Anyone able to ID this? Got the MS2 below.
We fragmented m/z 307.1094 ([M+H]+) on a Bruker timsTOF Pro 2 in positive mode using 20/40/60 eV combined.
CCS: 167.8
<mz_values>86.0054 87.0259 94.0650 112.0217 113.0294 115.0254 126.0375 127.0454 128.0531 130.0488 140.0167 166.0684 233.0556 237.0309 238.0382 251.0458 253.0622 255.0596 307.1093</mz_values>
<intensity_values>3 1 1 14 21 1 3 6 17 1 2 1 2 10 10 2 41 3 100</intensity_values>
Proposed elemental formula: C13H17F3N2OS. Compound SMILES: CC(C)c1ncc(C(=O)N(CC2CC2)CC(F)(F)F)s1.
